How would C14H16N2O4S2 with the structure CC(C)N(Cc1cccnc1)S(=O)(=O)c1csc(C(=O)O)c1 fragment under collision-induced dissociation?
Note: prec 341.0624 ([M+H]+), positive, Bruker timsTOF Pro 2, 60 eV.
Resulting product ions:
m/z 79.0427 7.1, 80.0508 5.4, 92.0504 14.4, 93.0584 100.0, 94.0660 57.6, 107.0616 15.9, 108.0816 5.3, 117.0582 3.5, 118.0661 12.0, 119.0617 10.3, 120.0693 25.1, 133.0772 5.9, 134.0836 3.0, 135.0928 56.7.
Collision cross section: 176.9
